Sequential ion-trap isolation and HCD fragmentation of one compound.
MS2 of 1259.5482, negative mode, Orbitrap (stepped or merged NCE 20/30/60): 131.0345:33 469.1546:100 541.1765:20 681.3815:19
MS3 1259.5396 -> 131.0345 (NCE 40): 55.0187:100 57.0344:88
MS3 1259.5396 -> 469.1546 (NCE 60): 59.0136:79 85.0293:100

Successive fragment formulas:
C57H92ClO28- -(C52H85ClO24)-> C5H7O4-
C57H92ClO28- -(C39H63ClO14)-> C18H29O14-
1. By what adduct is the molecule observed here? [M+Cl]-
2. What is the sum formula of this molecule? C57H92O28
3. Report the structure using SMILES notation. CC1OC(OC2C(OC(=O)C34CCC(C)(C)CC3C3=CCC5C6(C)CC(O)C(OC7OC(CO)C(O)C(O)C7O)C(CO)(CO)C6CCC5(C)C3(C)CC4O)OCC(O)C2O)C(O)C(O)C1OC1OCC(O)C(OC2OCC(O)(CO)C2O)C1O
4. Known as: Platycodin D
